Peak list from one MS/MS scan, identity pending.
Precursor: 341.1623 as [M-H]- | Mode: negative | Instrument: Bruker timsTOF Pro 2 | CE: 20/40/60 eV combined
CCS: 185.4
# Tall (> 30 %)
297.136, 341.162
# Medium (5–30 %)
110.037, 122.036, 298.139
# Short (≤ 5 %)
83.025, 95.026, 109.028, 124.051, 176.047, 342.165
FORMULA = C18H22N4O3
SMILES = CN1C(=O)CC(CNc2cncc(OCCO)n2)C1c1ccccc1
